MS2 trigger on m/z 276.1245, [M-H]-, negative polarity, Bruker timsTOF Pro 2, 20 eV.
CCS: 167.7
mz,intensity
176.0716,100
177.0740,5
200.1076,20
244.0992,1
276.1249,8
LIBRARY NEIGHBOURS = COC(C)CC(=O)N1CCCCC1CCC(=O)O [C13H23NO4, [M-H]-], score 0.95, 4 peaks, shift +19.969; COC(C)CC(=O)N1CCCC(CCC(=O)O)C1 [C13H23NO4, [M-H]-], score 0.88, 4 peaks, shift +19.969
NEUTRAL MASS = 277.1314
FORMULA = C15H19NO4
SMILES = COC(C)CC(=O)N1Cc2ccccc2CC1C(=O)O
